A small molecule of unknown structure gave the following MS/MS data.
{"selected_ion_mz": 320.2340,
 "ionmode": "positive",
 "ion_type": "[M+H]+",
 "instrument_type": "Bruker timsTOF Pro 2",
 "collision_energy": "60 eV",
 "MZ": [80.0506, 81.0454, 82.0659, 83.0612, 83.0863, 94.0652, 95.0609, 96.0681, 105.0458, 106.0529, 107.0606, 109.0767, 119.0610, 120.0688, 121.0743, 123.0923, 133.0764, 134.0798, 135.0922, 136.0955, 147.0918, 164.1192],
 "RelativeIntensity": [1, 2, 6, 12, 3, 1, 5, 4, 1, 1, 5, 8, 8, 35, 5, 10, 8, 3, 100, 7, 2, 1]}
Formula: C18H29N3O2
Smiles: COC1(c2nccn2C)CCN(C(=O)CC(C)(C)C2CC2)CC1
